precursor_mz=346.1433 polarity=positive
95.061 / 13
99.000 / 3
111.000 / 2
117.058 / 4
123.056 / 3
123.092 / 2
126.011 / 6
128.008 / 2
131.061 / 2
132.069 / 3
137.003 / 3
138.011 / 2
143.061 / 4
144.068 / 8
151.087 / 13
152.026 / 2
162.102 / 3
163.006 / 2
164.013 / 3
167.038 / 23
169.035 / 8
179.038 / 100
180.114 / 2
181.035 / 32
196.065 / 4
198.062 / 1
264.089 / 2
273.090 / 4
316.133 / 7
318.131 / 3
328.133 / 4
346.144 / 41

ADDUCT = [M+H]+
FORMULA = C17H20ClN5O
PRECURSOR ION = C17H21ClN5O+
NAME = (2S,3S)-N-[(5-chloro-1-methyl-1H-1,3-benzodiazol-2-yl)methyl]-2-(1-methyl-1H-pyrazol-5-yl)oxolan-3-amine
SMILES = n1(C)c(CNC2CCOC2c2ccnn2C)nc2cc(Cl)ccc21
INSTRUMENT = Bruker timsTOF Pro 2
COLLISION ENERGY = 20/40/60 eV combined
CCS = 176.3
